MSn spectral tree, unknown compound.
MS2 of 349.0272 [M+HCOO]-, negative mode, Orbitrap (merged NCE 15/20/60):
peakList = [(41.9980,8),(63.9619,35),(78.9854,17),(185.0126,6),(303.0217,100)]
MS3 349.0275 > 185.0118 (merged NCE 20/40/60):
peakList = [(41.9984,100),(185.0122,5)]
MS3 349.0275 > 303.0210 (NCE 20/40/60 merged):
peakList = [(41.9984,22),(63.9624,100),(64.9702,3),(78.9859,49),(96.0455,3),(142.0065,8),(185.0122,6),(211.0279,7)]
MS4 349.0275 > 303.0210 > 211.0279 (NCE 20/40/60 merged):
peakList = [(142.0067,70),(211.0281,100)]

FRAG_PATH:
C12H14ClN2O6S- -(C5H8O4S)-> C7H6ClN2O2-
C12H14ClN2O6S- -(CH2O2)-> C11H12ClN2O4S- -(C2H4O2S)-> C9H8ClN2O2-
From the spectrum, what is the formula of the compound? C11H13ClN2O4S
Any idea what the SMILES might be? COc1ncc(C(=O)NC2CCS(=O)(=O)C2)cc1Cl
